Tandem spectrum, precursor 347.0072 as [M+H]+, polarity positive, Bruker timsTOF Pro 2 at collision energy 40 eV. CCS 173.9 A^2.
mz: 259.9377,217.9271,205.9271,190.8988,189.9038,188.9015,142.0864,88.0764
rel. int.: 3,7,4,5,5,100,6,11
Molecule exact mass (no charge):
345.9987
What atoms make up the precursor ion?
C12H16BrN2O3S+
Which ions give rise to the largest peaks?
217.9271 C6H5BrNOS+; 188.9015 C5H2BrOS+; 88.0764 C4H10NO+
Assignment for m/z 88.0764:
C4H10NO+
Neutral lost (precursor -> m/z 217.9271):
C6H11NO2
What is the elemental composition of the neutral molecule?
C12H15BrN2O3S
Determine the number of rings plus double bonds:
6
What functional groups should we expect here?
amide; morpholine; thiophene; aryl bromide
Predicted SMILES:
O=C(NCCC(=O)N1CCOCC1)c1cc(Br)cs1
